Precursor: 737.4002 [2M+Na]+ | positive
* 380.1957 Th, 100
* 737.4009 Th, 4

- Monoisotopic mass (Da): 357.2052
- Formula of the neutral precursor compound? C20H27N3O3
- MS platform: Bruker timsTOF Pro 2
- CE: 20 eV
- Collision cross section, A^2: 271.6
